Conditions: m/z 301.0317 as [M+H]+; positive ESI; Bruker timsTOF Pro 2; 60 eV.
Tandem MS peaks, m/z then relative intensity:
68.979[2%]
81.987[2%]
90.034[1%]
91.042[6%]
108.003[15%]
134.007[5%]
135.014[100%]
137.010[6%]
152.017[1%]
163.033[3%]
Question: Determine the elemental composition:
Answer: C11H12N2O4S2
Question: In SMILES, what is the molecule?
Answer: CC(C(=O)O)N(C)S(=O)(=O)c1ccc2ncsc2c1
